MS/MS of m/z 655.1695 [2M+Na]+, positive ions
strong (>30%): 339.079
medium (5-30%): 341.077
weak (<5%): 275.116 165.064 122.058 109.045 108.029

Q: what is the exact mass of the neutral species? 316.0893
Which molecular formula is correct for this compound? C13H17FN2O4S
functional_groups: amide; methoxy; sulfonamide; benzene ring; pyrrolidine; aryl fluoride
Propose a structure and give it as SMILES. COC1CC(C(N)=O)N(S(=O)(=O)Cc2ccc(F)cc2)C1
What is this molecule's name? (2S,4S)-1-[(4-fluorophenyl)methanesulfonyl]-4-methoxypyrrolidine-2-carboxamide
MS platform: Bruker timsTOF Pro 2
Energy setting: stepped 20/40/60 eV
CCS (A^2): 237.5
